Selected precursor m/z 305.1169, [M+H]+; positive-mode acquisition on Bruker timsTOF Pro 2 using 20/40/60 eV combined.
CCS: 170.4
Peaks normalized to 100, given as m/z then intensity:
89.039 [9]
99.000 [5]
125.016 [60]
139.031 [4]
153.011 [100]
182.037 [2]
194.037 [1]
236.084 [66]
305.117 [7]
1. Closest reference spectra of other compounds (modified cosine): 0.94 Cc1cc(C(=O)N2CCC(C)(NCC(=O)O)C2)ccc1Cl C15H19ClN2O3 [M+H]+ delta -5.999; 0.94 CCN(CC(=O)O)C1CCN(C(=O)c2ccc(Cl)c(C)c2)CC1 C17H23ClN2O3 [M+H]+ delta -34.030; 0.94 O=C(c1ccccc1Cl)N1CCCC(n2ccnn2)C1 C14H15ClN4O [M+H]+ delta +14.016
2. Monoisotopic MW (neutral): 304.1091
3. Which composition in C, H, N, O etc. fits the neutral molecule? C15H17ClN4O
4. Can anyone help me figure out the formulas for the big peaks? 236.084 C13H15ClNO+; 153.011 C8H6ClO+; 125.016 C7H6Cl+; 89.039 C7H5+
5. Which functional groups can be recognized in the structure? amide, benzene ring, piperidine, aryl chloride
6. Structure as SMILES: Cc1cc(Cl)cc(C(=O)N2CCC(n3ccnn3)CC2)c1
